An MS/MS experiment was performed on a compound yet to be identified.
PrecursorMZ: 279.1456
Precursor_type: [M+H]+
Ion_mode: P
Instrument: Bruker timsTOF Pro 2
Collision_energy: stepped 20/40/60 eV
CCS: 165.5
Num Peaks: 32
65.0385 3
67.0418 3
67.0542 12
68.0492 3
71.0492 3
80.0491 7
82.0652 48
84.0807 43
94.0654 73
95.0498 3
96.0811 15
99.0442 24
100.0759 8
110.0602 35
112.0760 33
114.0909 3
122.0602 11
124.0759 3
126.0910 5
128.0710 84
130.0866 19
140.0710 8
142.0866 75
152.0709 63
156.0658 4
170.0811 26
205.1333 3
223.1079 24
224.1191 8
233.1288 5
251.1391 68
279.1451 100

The [M+H]+ assignment implies a neutral mass of 279.1456 - 1.0073 = 278.1383 Da.
Got 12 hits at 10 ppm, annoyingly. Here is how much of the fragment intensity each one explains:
C13H18N4O3 +1.6 ppm, 96%
C10H19FN4O4 -2.6 ppm, 73%
C11H23N2O4P -4.4 ppm, 73%
C8H19ClN8O +4.6 ppm, 57%
Highest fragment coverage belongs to C13H18N4O3, which deviates by +1.6 ppm and has RDBE 7.
Working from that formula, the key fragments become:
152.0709 C8H10NO2+, loss of C5H9N3O
142.0866 C7H12NO2+, loss of C6H7N3O
128.0710 C6H10NO2+, loss of C7H9N3O
110.0602 C6H8NO+, loss of C7H11N3O2
94.0654 C6H8N+, loss of C7H11N3O3
84.0807 C5H10N+, loss of C8H9N3O3; tetrahydropyridinium (piperidine type)
82.0652 C5H8N+, loss of C8H11N3O3
Substructures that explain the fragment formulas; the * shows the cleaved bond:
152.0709 *CC(=O)N1CCCC(C(*)=O)C1
142.0866 *C(=O)C1CCCN(C(*)=O)C1
128.0710 *N1CCCC(C(=O)O)C1
84.0807 *C1CCCN(*)C1
Note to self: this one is O=C(O)C1CCCN(C(=O)Cn2cc(C3CC3)nn2)C1, C13H18N4O3.
